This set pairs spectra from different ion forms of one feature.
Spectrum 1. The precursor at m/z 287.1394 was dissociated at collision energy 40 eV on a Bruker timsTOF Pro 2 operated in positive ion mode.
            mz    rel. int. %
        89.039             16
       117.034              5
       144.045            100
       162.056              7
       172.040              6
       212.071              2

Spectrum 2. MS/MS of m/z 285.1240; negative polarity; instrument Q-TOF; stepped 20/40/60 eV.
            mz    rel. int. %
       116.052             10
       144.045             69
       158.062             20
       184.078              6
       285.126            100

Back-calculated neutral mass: 286.1321 from 287.1394 as [M+H]+; 286.1313 from 285.1240 as [M-H]-.
{"formula": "C16H18N2O3", "fragments": "from the [M-H]- precursor, 144.045 C9H6NO-; 116.052 C8H6N-", "smiles": "c1cccc2c(=O)[nH]c(C(=O)N3CC(C)OC(C)C3)cc12"}
